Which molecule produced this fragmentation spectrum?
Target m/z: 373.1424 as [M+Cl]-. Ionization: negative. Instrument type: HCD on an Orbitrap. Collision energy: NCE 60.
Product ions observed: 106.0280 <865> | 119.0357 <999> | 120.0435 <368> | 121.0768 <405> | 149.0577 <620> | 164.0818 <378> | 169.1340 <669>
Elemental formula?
C19H22N4O2
Q: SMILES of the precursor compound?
C(CO)(Cc1c[nH]c2ccccc12)NC(=O)C1CCc2nccn2C1
